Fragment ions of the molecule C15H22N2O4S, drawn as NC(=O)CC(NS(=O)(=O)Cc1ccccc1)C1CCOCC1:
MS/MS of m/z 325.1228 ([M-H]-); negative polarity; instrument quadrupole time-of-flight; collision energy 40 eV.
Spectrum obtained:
mass	148.0202	175.0308	170.0279	78.9735	63.9623	266.0864	64.9699	176.0393
Int.	100	81	62	62	57	52	22	20
label	-	-	C7H8NO2S-	HNO2S-	O2S-	C13H16NO3S-	HO2S-	C6H10NO3S-
CCS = 174.5
